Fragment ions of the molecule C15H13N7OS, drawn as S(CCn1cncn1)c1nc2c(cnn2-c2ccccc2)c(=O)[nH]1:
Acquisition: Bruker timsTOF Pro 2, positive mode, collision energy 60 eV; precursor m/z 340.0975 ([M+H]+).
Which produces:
- major (over 30%): 77.0394 [C6H5+]	114.0345	116.0503	119.0615	129.0459	141.0457	156.0571	169.0403
